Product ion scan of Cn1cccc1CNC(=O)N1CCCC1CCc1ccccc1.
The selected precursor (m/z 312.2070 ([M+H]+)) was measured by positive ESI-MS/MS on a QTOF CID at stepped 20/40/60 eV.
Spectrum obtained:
# mass/charge	Relative	annotation
231.1497	0.04	C14H19N2O+
202.1234	1.00	C13H16NO+
184.1131	0.06	C13H14N+
156.0815	0.03	C11H10N+
117.0708	0.06	C9H9+
115.0554	0.02	C9H7+
98.0610	0.21	C5H8NO+
94.0661	0.43	C6H8N+
91.0552	0.14	C7H7+
70.0661	0.02	C4H8N+
